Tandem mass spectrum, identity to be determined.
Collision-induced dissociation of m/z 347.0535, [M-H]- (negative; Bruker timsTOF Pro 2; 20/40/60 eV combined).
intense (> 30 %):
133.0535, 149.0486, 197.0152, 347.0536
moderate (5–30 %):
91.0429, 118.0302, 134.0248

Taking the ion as [M-H]-, the neutral mass is 347.0535 + 1.0073 = 348.0608 Da.
Within 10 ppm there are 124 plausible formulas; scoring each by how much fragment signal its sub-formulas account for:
C8H9F5N6O4 +0.7 ppm, 100%
C16H16N2O3S2 +1.6 ppm, 100%
C10H14Cl2N8O2 -2.6 ppm, 100%
C13H9FN6O5 -3.1 ppm, 100%
C10H9N10O3P +3.2 ppm, 100%
Fragment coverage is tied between C16H16N2O3S2 and C8H9F5N6O4; the assignment is C16H16N2O3S2 (+1.6 ppm, RDBE 10).
How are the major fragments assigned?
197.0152 C8H7NO3S-, loss of C8H8NS
133.0535 C8H7NO-, loss of C8H8NO2S2
118.0302 C7H4NO-, loss of C9H11NO2S2
91.0429 C6H5N-, loss of C10H10NO3S2
For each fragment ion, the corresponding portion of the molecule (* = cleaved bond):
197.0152 *S(=O)(=O)c1ccc(NC(C)=O)cc1
133.0535 *c1ccc(NC(C)=O)cc1
118.0302 *C(=O)Nc1ccc(*)cc1
91.0429 *Nc1ccc(*)cc1
Annotation: CC(=O)Nc1ccc(S(=O)(=O)N2CCSc3ccccc32)cc1, C16H16N2O3S2
